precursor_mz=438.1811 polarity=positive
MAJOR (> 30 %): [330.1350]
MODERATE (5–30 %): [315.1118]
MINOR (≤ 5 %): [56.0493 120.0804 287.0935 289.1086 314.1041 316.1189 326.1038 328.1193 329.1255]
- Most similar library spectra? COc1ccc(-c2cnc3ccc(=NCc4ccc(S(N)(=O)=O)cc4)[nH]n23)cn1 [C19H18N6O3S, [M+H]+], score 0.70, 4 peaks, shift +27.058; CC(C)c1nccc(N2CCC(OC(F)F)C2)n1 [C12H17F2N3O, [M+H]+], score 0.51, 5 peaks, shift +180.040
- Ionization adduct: [M+H]+
- Formulas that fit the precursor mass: C22H24ClN7O (+1.7 ppm), C16H34ClF2N3O2S2 (-2.5 ppm), C13H28N9O4PS (+3.6 ppm); 87 CHNOPSFCl formulas within 5 ppm
- Molecular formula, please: C22H24ClN7O
- Exercise: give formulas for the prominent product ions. 330.1350 C19H16N5O+; 314.1041 C18H12N5O+; 289.1086 C17H13N4O+; 120.0804 C8H10N+
- Detected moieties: amide, secondary amine, aniline nitrogen, benzene ring, piperazine, pyrimidine, aryl chloride
- Suggested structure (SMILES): CNC(=O)c1ccccc1Nc1nc(Nc2ccc(N3CCNCC3)cc2)ncc1Cl
- MS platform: Orbitrap ID-X
- CE: NCE 60%
